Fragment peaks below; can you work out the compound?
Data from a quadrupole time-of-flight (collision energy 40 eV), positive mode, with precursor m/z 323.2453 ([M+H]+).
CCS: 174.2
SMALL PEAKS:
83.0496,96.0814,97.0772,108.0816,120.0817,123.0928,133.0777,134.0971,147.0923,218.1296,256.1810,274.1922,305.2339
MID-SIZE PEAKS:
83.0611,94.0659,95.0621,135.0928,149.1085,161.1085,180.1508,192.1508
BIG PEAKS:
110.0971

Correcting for [M+H]+, the parent compound comes out at 323.2453 - 1.0073 = 322.2380 Da.
There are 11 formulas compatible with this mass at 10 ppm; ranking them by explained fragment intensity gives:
C17H30N4O2 +3.6 ppm, 88%
C22H30N2 -8.9 ppm, 73%
C10H27FN10O +8.3 ppm, 69%
Note: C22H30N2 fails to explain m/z 192.1508, but C17H30N4O2 accounts for it as C11H18N3+.
Going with C17H30N4O2 here - most fragments fit it, +3.6 ppm off, RDBE 5.
Explained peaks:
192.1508 C11H18N3+, loss of C6H13NO2
161.1085 C10H13N2+, loss of C7H18N2O2
135.0928 C8H11N2+, loss of C9H20N2O2
110.0971 C7H12N+, loss of C10H19N3O2
95.0621 C5H7N2+, loss of C12H24N2O2
Structure: N1(C)CCCC(CN(C)C(=O)CC(C)(C)O)C1c1cncn1C (C17H30N4O2).
